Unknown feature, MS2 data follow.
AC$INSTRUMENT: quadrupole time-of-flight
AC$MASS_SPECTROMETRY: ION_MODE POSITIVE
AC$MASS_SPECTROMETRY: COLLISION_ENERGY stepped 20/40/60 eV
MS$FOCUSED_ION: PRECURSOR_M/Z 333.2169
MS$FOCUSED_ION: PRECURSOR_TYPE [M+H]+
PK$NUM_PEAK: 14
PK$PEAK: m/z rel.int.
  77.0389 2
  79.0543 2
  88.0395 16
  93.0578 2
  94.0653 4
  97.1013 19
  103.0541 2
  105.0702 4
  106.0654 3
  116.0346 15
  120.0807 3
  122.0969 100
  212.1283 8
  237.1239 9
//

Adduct [M+H]+ -> M = 333.2169 - 1.0073 = 332.2096 Da
Within 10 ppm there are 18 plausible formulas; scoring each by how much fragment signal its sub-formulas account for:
C19H28N2O3 -1.1 ppm, 100%
C13H29N6O2P +2.0 ppm, 99%
C12H25FN8O2 +3.5 ppm, 99%
Fragments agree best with C19H28N2O3, which has 7 rings plus double bonds and a -1.1 ppm error.
The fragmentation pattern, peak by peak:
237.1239 C12H17N2O3+, loss of C7H12
212.1283 C11H18NO3+, loss of C8H11N
122.0969 C8H12N+, loss of C11H17NO3
116.0346 C4H6NO3+, loss of C15H23N
105.0702 C8H9+, loss of C11H20N2O3
97.1013 C7H13+, loss of C12H16N2O3
88.0395 C3H6NO2+, loss of C16H23NO
Pretty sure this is N-{[(2-ethylphenyl)carbamoyl]methyl}-2-[(2-methylcyclohexyl)oxy]acetamide, C19H28N2O3, SMILES CCc1ccccc1NC(=O)CNC(=O)COC1CCCCC1C.
